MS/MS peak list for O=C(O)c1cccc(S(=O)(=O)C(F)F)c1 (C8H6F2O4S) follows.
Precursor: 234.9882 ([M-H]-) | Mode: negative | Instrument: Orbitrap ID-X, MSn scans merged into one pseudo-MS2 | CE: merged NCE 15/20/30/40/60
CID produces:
strong (>30%): 63.962 [O2S-]
medium (5-30%): 234.988 [C8H5F2O4S-] 141.001 [C6H5O2S-] 114.967 [CHF2O2S-]
weak (<5%): 125.006 [C6H5OS-] 93.034 [C6H5O-]
